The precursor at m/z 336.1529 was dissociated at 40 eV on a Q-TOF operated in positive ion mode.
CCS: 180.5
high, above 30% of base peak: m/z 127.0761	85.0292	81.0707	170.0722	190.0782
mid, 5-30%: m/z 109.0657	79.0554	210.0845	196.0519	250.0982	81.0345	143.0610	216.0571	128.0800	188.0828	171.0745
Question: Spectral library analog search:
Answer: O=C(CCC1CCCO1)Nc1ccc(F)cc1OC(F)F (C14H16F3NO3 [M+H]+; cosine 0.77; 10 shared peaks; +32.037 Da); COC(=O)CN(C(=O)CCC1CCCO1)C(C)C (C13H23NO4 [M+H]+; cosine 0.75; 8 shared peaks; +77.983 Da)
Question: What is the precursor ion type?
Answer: [M+H]+
Question: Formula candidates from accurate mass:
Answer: C12H25N5O2S2 (+2.0 ppm), C8H21F3N7O2P (+2.9 ppm), C17H19F2N3O2 (+3.3 ppm), C11H21N5O7 (+4.6 ppm), C8H23ClFN7O4 (-8.3 ppm); 42 CHNOPSFCl formulas within 10 ppm
Question: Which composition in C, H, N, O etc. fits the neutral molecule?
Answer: C17H19F2N3O2
Question: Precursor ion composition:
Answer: C17H20F2N3O2+
Question: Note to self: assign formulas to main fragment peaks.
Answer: 190.0782 C7H10F2N3O+; 170.0722 C7H9FN3O+; 127.0761 C7H11O2+; 85.0292 C4H5O2+; 81.0707 C6H9+
Question: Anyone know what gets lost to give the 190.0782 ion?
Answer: C10H10O
Question: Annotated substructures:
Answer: amide, benzene ring, pyrazole
Question: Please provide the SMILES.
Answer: O=C(CCC1CCCO1)Nc1cnn(-c2ccccc2)c1C(F)F
